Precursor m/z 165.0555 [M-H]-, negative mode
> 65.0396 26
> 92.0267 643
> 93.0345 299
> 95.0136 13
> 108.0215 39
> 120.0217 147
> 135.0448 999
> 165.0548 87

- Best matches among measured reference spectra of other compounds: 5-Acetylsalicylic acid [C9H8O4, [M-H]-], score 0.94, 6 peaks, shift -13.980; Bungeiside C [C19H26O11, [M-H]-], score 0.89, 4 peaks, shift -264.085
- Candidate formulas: C7H12F2S (0.0 ppm), C9H10O3 (-1.3 ppm), C4H11ClN4O (+3.8 ppm)
- What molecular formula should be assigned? C9H10O3
- Peak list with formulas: 135.0448 C8H7O2-, 120.0217 C7H4O2-, 93.0345 C6H5O-, 92.0267 C6H4O-
- Sum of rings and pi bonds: 5
- Enter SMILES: O=C(CCO)c1ccc(O)cc1
- Identify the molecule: 3,4'-Dihydroxypropiophenone
- Instrument: Orbitrap ID-X, MSn scans merged into one pseudo-MS2
- Collision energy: merged NCE 20/30/40/60
